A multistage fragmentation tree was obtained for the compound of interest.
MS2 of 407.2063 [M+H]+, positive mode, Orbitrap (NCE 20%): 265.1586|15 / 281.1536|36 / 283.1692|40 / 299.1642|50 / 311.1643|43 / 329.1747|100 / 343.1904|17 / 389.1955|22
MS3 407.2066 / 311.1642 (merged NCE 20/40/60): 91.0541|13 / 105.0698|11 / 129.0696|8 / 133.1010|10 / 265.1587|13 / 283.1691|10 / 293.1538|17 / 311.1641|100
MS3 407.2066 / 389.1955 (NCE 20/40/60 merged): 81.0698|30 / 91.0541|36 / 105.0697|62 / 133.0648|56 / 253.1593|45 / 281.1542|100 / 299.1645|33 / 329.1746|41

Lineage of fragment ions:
C22H31O7+, minus C2H8O4 gives C20H23O3+
C22H31O7+, minus H2O gives C22H29O6+
Formula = C22H30O7
Class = Lipids and lipid-like molecules / Prenol lipids
Np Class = Terpenoids; Diterpenoids
Name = Lasiokaurin
Smiles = C=C1C(=O)C23C(O)C1CCC2C12COC3(O)C(O)C1C(C)(C)CCC2OC(C)=O
Reported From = Isodon longitubus, Isodon rugosus, Isodon rubescens and 9 more
